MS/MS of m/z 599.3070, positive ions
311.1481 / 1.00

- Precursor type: [2M+Na]+
- Elemental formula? C15H20N4O2
- Which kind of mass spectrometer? Bruker timsTOF Pro 2
- Energy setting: 40 eV
- CCS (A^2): 250.4
